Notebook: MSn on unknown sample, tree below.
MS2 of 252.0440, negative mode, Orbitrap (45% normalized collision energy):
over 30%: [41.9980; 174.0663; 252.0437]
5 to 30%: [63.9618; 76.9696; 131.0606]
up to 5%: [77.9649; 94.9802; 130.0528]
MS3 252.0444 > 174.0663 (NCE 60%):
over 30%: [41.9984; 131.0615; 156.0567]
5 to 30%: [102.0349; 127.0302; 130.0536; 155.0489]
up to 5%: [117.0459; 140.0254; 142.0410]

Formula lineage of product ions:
C10H10N3O3S- -(CH2O2S)-> C9H8N3O-
{"adduct": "[M-H]-", "formula": "C10H11N3O3S", "smiles": "Cc1[nH]nc2ccc(C(=O)NS(C)(=O)=O)cc12"}
